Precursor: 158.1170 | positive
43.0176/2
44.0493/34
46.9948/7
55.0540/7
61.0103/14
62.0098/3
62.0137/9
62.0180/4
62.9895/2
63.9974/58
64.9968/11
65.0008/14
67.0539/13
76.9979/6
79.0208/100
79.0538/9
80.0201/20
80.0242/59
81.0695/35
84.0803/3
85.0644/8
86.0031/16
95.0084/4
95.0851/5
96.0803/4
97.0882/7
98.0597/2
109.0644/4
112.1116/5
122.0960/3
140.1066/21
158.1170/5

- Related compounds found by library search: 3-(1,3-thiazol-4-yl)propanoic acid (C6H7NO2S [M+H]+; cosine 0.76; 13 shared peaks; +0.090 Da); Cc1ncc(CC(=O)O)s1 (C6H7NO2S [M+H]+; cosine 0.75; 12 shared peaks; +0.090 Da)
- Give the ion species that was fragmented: [M+H]+
- State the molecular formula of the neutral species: C8H15NO2
- Ion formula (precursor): C8H16NO2+
- Which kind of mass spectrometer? Orbitrap ID-X
- Collision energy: 45% (normalized)
